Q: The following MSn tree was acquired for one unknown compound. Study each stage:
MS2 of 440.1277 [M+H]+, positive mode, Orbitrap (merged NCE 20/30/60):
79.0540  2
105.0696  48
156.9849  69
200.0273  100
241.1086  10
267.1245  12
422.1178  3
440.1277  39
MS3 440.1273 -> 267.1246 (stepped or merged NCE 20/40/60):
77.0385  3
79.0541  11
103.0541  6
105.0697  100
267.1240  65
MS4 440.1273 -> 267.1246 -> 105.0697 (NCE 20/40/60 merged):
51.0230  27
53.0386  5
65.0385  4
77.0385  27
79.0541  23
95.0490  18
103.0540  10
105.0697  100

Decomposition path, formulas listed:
C22H20ClFN5O2+ -(C7H5ClFNO)-> C15H15N4O+ -(C7H6N4O)-> C8H9+
FORMULA: C22H19ClFN5O2
SMILES: Cc1cccc(Cn2cnc3c(cnn3CCNC(=O)c3c(F)cccc3Cl)c2=O)c1
